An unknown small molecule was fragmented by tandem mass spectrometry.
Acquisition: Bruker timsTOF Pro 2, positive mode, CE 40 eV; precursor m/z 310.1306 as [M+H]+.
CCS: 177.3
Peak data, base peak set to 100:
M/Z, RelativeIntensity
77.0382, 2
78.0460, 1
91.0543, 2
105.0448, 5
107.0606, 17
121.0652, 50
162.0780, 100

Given [M+H]+, one obtains M = 310.1306 - 1.0073 = 309.1233 Da.
Of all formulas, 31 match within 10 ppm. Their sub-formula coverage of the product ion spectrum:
C13H16FN5O3 -1.3 ppm, 100%
C16H15N5O2 +2.4 ppm, 100%
C14H20N3O3P -2.9 ppm, 100%
C11H16ClN9 +5.2 ppm, 100%
C11H13F2N9 -9.3 ppm, 100%
Fragments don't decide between C16H15N5O2 and C11H16ClN9 here. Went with C16H15N5O2 (+2.4 ppm, RDBE 12).
Assign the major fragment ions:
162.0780 C7H8N5+, loss of C9H8O2
121.0652 C8H9O+, loss of C8H7N5O; methoxybenzyl
Everything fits COc1ccc(CC(=O)Nc2nnc(-c3ccccn3)[nH]2)cc1, a C16H15N5O2 molecule.
